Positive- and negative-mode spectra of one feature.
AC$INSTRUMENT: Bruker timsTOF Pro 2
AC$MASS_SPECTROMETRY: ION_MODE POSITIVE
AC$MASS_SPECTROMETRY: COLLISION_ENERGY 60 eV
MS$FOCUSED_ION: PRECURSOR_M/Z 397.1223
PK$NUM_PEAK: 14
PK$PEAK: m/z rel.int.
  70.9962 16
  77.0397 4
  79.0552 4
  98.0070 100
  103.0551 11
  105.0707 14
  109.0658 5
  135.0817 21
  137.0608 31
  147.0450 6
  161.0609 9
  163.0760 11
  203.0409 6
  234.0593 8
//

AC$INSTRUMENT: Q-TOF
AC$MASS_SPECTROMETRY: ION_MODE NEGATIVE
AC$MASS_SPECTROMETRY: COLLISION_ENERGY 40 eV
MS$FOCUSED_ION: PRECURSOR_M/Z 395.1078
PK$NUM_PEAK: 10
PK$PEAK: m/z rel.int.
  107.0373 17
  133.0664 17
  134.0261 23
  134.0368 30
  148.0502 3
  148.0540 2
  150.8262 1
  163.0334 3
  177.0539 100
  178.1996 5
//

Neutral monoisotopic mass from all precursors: 396.1150 from 397.1223 as [M+H]+; 396.1151 from 395.1078 as [M-H]-.
FORMULA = C21H20N2O4S
FRAGMENTS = from the [M-H]- precursor, 177.0539 C10H9O3-; 134.0368 C8H6O2-; 134.0261 C7H4NO2-; 133.0664 C9H9O-; 107.0373 C6H5NO-
SMILES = COc1ccc2c(c1)OCC(C(=O)Nc1cccc(OCc3cscn3)c1)C2
